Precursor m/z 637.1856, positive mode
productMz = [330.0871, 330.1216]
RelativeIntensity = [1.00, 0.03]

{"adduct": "[2M+Na]+", "formula": "C16H18ClNO3", "instrument": "Bruker timsTOF Pro 2", "collision_energy": "40 eV", "ccs": "246.2"}
